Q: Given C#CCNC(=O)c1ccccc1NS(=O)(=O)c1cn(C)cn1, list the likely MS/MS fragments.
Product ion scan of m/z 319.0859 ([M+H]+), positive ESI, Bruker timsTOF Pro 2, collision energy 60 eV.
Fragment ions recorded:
77.0386|58
92.0257|46
104.0496|65
119.0371|42
120.0446|58
131.0608|100
132.0449|96
185.0587|34
Ion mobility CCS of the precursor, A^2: 171.7
